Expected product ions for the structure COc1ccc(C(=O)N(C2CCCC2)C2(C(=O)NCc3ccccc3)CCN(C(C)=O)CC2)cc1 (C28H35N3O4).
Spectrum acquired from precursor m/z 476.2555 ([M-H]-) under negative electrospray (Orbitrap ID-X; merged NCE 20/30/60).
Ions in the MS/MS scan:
strong (>30%): 257.1286
medium (5-30%): 58.0291 107.0367 124.0759 198.0916 201.0654 218.1175 326.1872 368.1978
weak (<5%): 41.9980 82.0653 84.0448 97.0649 138.0100 160.0394 215.1181 217.1337 240.1024 299.1273 476.2573
